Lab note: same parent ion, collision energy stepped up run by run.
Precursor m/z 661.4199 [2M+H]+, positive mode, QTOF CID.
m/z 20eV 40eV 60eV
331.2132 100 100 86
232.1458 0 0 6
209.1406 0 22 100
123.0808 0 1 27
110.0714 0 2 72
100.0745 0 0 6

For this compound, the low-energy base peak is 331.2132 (C18H27N4O2+) and the high-energy base peak is 209.1406 (C10H17N4O+).
Fragment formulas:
331.2132 C18H27N4O2+, 209.1406 C10H17N4O+, 123.0808 C8H11O+, 110.0714 C5H8N3+
What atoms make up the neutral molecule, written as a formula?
C18H26N4O2
Q: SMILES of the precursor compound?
COC1CC(c2nnc3n2CCC3)N(C(=O)C=C2CCCCC2)C1
